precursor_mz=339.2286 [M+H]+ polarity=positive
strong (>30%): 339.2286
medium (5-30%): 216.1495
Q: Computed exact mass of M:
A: 338.2219
Q: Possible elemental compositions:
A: C19H26N6 (-1.7 ppm), C18H30N2O4 (+2.3 ppm), C16H35O5P (-2.6 ppm), C17H35ClO4 (-3.1 ppm), C13H31ClN6O2 (+4.8 ppm); 11 CHNOPSFCl formulas within 5 ppm
Q: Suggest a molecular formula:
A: C19H26N6
Q: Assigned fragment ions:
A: 216.1495 C13H18N3+
Q: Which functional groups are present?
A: piperidine, pyrimidine
Q: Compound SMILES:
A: C1CCC1c1cc(N2CCCC(N(C)c3ncc(C)cn3)C2)ncn1
Q: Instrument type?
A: Orbitrap ID-X
Q: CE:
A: NCE 20
